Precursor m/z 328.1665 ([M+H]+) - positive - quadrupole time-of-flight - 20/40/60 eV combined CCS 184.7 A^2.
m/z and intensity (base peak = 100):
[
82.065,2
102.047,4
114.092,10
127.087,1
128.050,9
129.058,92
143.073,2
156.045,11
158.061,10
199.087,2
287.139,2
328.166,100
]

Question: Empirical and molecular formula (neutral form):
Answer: C18H21N3O3
Question: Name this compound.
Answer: 2-(methoxymethyl)-N-methyl-1-(quinoline-6-carbonyl)pyrrolidine-2-carboxamide
Question: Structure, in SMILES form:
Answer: CNC(=O)C1(COC)CCCN1C(=O)c1ccc2ncccc2c1
